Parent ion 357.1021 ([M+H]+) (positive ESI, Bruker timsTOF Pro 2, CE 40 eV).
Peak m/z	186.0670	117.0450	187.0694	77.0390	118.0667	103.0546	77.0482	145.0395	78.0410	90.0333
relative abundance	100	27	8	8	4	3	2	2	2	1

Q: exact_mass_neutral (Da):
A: 356.0943
Q: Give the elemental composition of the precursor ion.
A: C17H17N4O3S+
Q: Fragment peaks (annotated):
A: 186.0670 C10H8N3O+; 77.0390 C6H5+
Q: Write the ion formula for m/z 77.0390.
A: C6H5+
Q: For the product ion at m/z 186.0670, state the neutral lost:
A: C7H9NO2S
Q: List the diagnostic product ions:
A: 77.0390 = phenyl
Q: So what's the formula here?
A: C17H16N4O3S
Q: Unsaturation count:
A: 12
Q: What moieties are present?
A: amide; benzene ring
Q: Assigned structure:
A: Cc1nn(-c2ccccc2)nc1C(=O)Nc1cccc(S(C)(=O)=O)c1
